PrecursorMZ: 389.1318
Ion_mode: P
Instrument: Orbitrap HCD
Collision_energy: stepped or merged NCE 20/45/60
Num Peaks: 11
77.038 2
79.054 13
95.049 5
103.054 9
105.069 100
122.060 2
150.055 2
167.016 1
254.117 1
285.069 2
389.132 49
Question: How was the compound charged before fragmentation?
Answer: [M+H]+
Question: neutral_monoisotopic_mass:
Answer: 388.1245
Question: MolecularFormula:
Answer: C23H20N2O2S
Question: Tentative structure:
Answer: Oc1ccc(-c2csc(=Nc3ccccc3)n2CCc2ccccc2)c(O)c1
